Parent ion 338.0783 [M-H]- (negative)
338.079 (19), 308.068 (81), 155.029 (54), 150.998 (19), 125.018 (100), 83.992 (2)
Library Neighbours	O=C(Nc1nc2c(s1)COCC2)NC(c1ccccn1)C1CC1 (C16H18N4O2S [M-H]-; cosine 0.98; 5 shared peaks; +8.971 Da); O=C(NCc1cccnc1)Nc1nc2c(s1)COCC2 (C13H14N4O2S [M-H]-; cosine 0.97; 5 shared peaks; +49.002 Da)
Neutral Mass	339.0853
Formula	C15H15F2N3O2S
Smiles	c12sc(NC(=O)NCCc3cc(F)ccc3F)nc1CCOC2
Instrument	Bruker timsTOF Pro 2
Collision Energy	20 eV
Ccs	181.2
